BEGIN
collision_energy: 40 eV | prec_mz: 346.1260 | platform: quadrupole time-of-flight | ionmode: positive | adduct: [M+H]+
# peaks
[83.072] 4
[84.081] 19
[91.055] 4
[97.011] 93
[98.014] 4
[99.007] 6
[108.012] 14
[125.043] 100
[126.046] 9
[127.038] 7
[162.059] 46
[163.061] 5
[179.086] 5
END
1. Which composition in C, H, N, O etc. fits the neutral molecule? C14H23N3O3S2
2. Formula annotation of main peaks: 162.059 C6H12NO2S+; 125.043 C7H9S+; 108.012 C2H6NO2S+; 97.011 C5H5S+; 84.081 C5H10N+; 83.072 C5H9N+
3. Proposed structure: CCC(NC(=O)NC1CCN(S(C)(=O)=O)CC1)c1cccs1
